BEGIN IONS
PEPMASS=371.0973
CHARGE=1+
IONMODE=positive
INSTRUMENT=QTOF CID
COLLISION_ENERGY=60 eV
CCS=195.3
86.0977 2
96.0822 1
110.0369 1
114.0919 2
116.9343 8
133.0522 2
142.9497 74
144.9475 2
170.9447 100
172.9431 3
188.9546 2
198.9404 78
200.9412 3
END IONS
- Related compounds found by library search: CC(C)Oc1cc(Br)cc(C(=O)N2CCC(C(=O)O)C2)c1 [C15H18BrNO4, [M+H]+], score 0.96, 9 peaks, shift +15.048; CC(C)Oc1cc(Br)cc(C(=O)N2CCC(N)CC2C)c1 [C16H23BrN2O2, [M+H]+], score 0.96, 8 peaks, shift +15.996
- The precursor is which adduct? [M+H]+
- Calc. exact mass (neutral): 370.0892
- Deduce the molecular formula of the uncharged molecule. C16H23BrN2O3
- What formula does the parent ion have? C16H24BrN2O3+
- What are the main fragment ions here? 198.9404 C7H4BrO2+, 170.9447 C6H4BrO+, 142.9497 C5H4Br+
- Which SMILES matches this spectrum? N(CC1CN(C)CCO1)C(=O)c1cc(Br)cc(OC(C)C)c1
